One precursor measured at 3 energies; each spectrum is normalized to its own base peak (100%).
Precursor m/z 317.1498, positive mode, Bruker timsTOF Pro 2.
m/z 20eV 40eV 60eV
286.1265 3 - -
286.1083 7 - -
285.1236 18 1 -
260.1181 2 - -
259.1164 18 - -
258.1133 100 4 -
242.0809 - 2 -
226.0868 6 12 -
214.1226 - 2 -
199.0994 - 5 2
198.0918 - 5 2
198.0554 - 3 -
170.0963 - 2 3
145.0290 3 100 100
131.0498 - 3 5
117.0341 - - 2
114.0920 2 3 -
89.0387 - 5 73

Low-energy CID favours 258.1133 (C15H16NO3+), whereas high-energy CID favours 145.0290 (C9H5O2+).
Fragmented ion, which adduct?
[M+H]+
What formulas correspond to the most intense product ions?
285.1236 C16H17N2O3+; 258.1133 C15H16NO3+; 226.0868 C14H12NO2+; 145.0290 C9H5O2+; 89.0387 C7H5+
Which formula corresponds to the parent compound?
C17H20N2O4
Molecular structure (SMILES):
CNC(=O)C1(COC)CCCN1C(=O)c1cc2ccccc2o1
Assigned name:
1-(1-benzofuran-2-carbonyl)-2-(methoxymethyl)-N-methylpyrrolidine-2-carboxamide
